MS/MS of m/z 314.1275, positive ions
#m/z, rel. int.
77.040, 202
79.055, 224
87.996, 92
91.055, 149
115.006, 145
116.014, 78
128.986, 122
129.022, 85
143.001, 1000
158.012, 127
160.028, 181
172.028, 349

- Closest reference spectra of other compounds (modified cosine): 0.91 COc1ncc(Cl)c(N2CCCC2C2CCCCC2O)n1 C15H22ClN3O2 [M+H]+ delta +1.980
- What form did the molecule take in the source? [M+H]+
- Exact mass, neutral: 313.1193
- Which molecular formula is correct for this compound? C14H20ClN3O3
- Assign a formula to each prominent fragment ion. 172.028 C6H7ClN3O+; 160.028 C5H7ClN3O+; 143.001 C5H4ClN2O+; 79.055 C6H7+; 77.040 C6H5+
- Connectivity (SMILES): COc1ncc(Cl)c(N2CCCC2C2COCCC2O)n1
- Instrument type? Bruker timsTOF Pro 2
- Energy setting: 60 eV
- Collision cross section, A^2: 166.3
